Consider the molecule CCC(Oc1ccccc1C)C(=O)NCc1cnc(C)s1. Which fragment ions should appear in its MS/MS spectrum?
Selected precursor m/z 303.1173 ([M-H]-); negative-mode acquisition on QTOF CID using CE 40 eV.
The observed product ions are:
98.005 -> 7
98.008 -> 14 C4H4NS-
107.051 -> 100 C7H7O-
Collision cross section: 174.8
